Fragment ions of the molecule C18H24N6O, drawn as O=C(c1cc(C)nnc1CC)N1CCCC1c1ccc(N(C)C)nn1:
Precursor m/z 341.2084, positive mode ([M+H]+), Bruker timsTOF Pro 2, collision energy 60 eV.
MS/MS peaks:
m/z 77.039 | ab 467; m/z 91.055 | ab 397; m/z 119.062 | ab 383 | label C7H7N2+; m/z 121.078 | ab 633 | label C7H9N2+; m/z 131.062 | ab 623 | label C8H7N2+; m/z 132.073 | ab 999; m/z 133.077 | ab 714 | label C8H9N2+; m/z 149.072 | ab 660 | label C8H9N2O+; m/z 160.088 | ab 483 | label C9H10N3+; m/z 161.095 | ab 790; m/z 176.119 | ab 619 | label C10H14N3+
